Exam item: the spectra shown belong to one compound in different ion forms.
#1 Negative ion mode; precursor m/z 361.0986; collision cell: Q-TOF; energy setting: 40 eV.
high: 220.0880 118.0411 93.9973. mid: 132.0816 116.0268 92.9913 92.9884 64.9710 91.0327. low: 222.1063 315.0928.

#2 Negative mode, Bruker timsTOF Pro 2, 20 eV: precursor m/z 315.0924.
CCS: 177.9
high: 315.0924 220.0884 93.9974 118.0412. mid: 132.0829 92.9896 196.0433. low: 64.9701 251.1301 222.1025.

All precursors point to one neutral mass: 316.1004 from 361.0986 as [M+HCOO]-; 316.0997 from 315.0924 as [M-H]-.
1. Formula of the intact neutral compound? C15H16N4O2S
2. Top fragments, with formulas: from the [M+HCOO]- precursor, 220.0880 C14H10N3-, 118.0411 C6H4N3-, 116.0268 C6H2N3-, 93.9973 CH4NO2S-, 92.9884 CH3NO2S-
3. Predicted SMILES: c1(CNc2ccc(C#N)cn2)ccc(CS(=O)(=O)NC)cc1
4. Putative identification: 1-(4-{[(5-cyanopyridin-2-yl)amino]methyl}phenyl)-N-methylmethanesulfonamide
